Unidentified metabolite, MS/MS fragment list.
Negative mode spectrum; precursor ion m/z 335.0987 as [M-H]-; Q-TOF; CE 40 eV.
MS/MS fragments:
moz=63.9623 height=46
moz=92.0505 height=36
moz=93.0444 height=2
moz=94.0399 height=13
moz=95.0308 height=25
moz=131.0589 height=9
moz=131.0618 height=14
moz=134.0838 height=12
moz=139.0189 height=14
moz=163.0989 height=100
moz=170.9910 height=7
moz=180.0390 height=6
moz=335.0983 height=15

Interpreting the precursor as [M-H]- gives M = 335.0987 + 1.0073, i.e. 336.1060 Da.
My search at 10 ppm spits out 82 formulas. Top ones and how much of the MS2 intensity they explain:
C15H17FN4O2S +1.0 ppm, 100%
C12H18F2N4O3S -2.4 ppm, 93%
C13H22FN2O3PS -3.9 ppm, 93%
C14H22ClFN2O2S -4.4 ppm, 85%
The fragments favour C15H17FN4O2S (+1.0 ppm; RDBE 9).
The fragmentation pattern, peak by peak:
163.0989 C8H11N4-, loss of C7H5FO2S
134.0838 C8H10N2-, loss of C7H6FN2O2S
131.0618 C8H7N2-, loss of C7H9FN2O2S
95.0308 C6H4F-, loss of C9H12N4O2S
94.0399 C4H4N3-, loss of C11H12FNO2S
63.9623 O2S-, loss of C15H16FN4
Substructures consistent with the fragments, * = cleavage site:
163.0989 *Nc1ccc(C2CCCN2)nn1
95.0308 *c1cccc(F)c1
94.0399 *Nc1ccc(*)nn1
Solution: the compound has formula C15H17FN4O2S and SMILES O=S(=O)(Cc1cccc(F)c1)Nc1ccc(C2CCCN2)nn1.
